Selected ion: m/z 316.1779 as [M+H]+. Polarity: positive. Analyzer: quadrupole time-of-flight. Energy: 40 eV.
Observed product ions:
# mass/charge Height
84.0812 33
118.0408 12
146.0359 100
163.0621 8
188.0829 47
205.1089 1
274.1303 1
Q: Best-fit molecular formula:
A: C16H21N5O2
Q: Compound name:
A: N-(2-oxoazepan-3-yl)-1-(propan-2-yl)-1H-pyrazolo[3,4-b]pyridine-5-carboxamide
Q: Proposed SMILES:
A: c1(C(=O)NC2CCCCNC2=O)cnc2c(cnn2C(C)C)c1
